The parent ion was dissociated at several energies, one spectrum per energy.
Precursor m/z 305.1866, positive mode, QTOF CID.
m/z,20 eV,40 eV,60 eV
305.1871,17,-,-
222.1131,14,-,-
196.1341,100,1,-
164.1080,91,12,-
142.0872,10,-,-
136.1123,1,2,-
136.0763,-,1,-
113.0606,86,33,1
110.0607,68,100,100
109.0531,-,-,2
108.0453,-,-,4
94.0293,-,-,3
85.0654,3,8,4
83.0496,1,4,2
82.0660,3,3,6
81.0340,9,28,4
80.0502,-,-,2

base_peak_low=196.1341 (C11H18NO2+); base_peak_high=110.0607 (C6H8NO+)
In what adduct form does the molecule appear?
[M+H]+
Which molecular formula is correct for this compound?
C17H24N2O3
Compound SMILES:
COCC1(C(=O)N2CCC(Oc3ccncc3C)CC2)CC1
